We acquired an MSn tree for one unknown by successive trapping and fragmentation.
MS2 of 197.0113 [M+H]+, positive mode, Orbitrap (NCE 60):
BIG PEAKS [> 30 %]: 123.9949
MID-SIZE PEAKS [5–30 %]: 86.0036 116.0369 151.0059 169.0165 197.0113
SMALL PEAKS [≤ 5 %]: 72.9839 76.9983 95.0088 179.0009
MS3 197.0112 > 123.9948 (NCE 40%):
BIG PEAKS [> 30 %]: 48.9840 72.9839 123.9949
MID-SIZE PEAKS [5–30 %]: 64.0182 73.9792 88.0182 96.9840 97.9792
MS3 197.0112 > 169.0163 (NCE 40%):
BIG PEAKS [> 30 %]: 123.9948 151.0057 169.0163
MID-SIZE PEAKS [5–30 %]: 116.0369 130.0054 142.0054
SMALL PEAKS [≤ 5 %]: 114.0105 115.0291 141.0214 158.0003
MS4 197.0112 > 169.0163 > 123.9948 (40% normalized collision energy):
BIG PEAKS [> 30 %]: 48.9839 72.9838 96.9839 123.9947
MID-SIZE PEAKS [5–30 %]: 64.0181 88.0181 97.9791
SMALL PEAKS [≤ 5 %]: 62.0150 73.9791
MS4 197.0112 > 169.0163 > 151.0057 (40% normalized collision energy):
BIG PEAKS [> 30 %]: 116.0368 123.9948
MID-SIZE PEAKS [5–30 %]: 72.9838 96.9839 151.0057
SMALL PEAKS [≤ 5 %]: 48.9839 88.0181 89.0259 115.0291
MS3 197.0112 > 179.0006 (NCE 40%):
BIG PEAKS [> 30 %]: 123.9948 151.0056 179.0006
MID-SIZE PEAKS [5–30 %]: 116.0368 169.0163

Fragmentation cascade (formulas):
C8H6ClN2O2+ -(CO)-> C7H6ClN2O+ -(CH3NO)-> C6H3ClN+
C8H6ClN2O2+ -(CO)-> C7H6ClN2O+ -(H2O)-> C7H4ClN2+
C8H6ClN2O2+ -(H2O)-> C8H4ClN2O+
Q: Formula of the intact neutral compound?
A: C8H5ClN2O2
Q: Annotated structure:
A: O=C(O)c1ncn2cc(Cl)ccc12
Q: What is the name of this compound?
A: 6-Chloroimidazo[1,5-a]pyridine-1-carboxylic acid
